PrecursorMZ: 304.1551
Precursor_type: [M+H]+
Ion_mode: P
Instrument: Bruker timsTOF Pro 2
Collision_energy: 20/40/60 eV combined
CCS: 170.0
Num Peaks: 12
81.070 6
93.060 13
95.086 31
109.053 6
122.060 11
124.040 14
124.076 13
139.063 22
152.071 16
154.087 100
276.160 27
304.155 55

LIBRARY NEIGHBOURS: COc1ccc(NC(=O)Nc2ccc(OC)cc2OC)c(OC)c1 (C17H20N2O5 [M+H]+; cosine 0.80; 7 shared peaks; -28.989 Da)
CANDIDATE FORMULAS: C14H22FNO5 (-1.2 ppm), C9H23ClFN5O3 (+1.6 ppm), C17H21NO4 (+2.5 ppm), C12H19F2N5O2 (-9.4 ppm); 23 CHNOPSFCl formulas within 10 ppm
FORMULA: C17H21NO4
NEUTRAL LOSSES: CO (carbon monoxide) to 276.160
RDBE: 8
NAME: 2-(2,4-dimethoxyphenyl)-2-azaspiro[4.5]decane-1,3-dione
SMILES: COc1ccc(N2C(=O)CC3(CCCCC3)C2=O)c(OC)c1
